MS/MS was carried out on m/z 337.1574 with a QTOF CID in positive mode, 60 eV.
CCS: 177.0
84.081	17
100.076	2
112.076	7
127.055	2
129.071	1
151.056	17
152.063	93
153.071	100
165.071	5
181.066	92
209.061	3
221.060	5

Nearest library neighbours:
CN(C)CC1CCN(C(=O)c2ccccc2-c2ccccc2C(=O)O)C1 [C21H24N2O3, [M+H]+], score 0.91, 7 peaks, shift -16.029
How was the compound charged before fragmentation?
[M+H]+
Give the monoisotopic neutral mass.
336.1474
Formula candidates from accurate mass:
C18H17FN6 (+0.7 ppm), C10H24N8OS2 (-3.9 ppm), C20H20N2O3 (+8.1 ppm); 52 CHNOPSFCl formulas within 10 ppm
Molecular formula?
C20H20N2O3
Key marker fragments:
84.081 = tetrahydropyridinium (piperidine type)
Predicted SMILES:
NC(=O)C1CCCN(C(=O)Cc2cc3c(ccc4ccccc43)o2)C1
